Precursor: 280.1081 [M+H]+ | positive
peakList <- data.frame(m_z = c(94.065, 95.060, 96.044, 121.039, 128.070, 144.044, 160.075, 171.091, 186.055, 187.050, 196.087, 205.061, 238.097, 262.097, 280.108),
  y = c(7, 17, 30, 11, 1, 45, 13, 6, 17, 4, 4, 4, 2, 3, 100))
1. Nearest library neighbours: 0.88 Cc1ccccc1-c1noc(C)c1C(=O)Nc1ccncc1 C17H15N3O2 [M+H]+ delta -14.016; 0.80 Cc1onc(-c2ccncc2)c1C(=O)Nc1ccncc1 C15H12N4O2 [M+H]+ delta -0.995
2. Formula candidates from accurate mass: C16H13N3O2 (+0.2 ppm), C8H15ClFN7O (-0.9 ppm), C13H17ClF3N (+2.4 ppm), C8H17N5O4S (+2.5 ppm), C13H14FN3O3 (-3.9 ppm); 14 CHNOPSFCl formulas within 5 ppm
3. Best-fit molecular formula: C16H13N3O2
4. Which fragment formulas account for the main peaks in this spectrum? 187.050 C10H7N2O2+, 186.055 C11H8NO2+, 160.075 C10H10NO+, 144.044 C9H6NO+, 121.039 C6H5N2O+, 95.060 C5H7N2+
5. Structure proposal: Cc1onc(-c2ccccc2)c1C(=O)Nc1ccncc1
6. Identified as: 5-methyl-3-phenyl-N-(pyridin-4-yl)-1,2-oxazole-4-carboxamide
7. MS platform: Orbitrap ID-X
8. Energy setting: 20% (normalized)
